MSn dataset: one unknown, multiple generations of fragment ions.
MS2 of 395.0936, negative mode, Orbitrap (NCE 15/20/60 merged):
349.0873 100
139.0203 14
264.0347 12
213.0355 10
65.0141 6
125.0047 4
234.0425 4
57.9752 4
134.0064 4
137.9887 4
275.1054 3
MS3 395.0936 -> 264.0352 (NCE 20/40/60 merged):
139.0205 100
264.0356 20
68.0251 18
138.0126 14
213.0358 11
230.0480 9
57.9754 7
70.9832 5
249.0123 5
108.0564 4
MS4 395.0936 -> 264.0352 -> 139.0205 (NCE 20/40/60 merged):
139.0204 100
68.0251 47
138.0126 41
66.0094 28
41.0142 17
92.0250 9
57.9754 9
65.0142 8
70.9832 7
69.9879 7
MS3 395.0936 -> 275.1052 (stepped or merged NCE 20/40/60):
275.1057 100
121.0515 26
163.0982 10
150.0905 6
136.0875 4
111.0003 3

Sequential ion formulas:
C17H20ClN4O3S- -(C5H9NO3)-> C12H11ClN3S- -(C7H6Cl)-> C5H5N3S-
What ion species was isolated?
[M+HCOO]-
Candidate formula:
C16H19ClN4OS
Elucidated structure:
CCCNC(=O)CSc1cc(NCc2ccc(Cl)cc2)ncn1
